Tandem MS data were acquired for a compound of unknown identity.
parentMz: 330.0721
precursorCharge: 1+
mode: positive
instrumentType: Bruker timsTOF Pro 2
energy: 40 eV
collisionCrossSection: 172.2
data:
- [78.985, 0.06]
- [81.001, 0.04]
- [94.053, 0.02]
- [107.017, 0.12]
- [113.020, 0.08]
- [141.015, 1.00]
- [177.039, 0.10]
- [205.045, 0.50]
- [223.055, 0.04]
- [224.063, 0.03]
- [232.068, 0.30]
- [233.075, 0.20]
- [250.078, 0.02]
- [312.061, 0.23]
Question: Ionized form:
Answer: [M+H]+
Question: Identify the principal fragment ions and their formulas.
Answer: 312.061 C13H12F2N3O2S+, 232.068 C12H8F2N3+, 141.015 C7H3F2O+
Question: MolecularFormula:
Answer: C13H13F2N3O3S
Question: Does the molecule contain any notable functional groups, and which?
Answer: amide; sulfone; benzene ring; pyrazole; aryl fluoride
Question: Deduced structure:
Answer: C(Cn1ccc(NC(=O)c2ccc(F)c(F)c2)n1)S(C)(=O)=O
